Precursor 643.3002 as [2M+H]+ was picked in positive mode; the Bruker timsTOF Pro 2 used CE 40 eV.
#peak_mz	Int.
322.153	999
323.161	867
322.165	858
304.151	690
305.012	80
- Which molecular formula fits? C19H19N3O2
